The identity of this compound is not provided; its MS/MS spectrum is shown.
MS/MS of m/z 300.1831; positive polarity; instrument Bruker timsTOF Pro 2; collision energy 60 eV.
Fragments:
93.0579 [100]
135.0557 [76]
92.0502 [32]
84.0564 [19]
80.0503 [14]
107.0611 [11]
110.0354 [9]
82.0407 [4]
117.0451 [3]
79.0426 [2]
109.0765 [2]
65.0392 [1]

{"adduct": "[M+H]+", "precursor_ion": "C16H22N5O+", "formula": "C16H21N5O", "rdbe": "9", "groups": "urea; pyridine; pyrazole", "smiles": "c1cc(CNC(=O)Nc2ccnn2C2CCCCC2)ccn1"}
